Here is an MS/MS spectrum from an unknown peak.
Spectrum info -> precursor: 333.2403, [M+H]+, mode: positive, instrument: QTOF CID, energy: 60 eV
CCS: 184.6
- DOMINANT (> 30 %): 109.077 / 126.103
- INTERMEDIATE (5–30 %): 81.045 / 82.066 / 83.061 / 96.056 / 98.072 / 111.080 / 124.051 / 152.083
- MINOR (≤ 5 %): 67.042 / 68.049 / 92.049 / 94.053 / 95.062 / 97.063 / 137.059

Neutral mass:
332.2325
What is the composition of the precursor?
C17H29N6O+
Determine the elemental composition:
C17H28N6O
Compound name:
1-[1-(1-tert-butyl-3-methyl-1H-pyrazol-4-yl)ethyl]-3-(3-ethyl-1-methyl-1H-pyrazol-5-yl)urea
Structure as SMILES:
n1(C(C)(C)C)cc(C(C)NC(=O)Nc2cc(CC)nn2C)c(C)n1
